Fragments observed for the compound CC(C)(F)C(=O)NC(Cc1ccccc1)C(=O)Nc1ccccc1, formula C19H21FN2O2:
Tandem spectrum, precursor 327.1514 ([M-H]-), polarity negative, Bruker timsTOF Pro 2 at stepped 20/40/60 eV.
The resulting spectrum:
m/z 84.046 : 6 C4H6NO-; 92.051 : 10 C6H6N-; 103.056 : 4 C8H7-; 104.052 : 5 C4H7FNO-; 147.057 : 2 C8H7N2O-; 214.087 : 5 C13H12NO2-; 222.092 : 100 C15H12NO-; 307.145 : 3 C19H19N2O2-; 327.152 : 53 C19H20FN2O2-.
